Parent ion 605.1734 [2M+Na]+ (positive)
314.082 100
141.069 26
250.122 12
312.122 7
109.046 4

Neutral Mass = 291.0929
Formula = C15H17NO3S
Fragments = 314.082 C15H17NNaO3S+
Instrument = Bruker timsTOF Pro 2
Collision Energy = 40 eV
Ccs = 232.1
